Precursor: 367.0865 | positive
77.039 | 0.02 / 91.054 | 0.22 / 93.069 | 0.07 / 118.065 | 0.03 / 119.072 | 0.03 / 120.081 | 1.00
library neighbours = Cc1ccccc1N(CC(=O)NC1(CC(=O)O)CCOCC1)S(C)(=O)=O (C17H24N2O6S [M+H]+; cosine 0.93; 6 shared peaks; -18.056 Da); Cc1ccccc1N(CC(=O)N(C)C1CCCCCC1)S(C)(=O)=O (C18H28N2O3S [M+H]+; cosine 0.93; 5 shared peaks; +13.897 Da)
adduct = [M+H]+
neutral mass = 366.0805
formula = C17H19ClN2O3S
precursor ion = C17H20ClN2O3S+
diagnostic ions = 77.039 = phenyl
rdbe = 9
smiles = Cc1ccc(N(CC(=O)Nc2ccc(Cl)cc2C)S(C)(=O)=O)cc1
instrument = Bruker timsTOF Pro 2
collision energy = 60 eV
ccs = 179.1
